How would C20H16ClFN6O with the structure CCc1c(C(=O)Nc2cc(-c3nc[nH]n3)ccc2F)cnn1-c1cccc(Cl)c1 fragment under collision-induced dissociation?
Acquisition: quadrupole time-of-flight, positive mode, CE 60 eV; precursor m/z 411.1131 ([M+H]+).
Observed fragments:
ProductMz = 111.000; 138.011; 143.073; 150.011; 155.060; 166.042; 169.077; 179.010; 190.030; 197.071; 217.017; 218.025; 233.048
intensity = 14; 7; 9; 12; 9; 17; 14; 7; 18; 11; 14; 45; 100
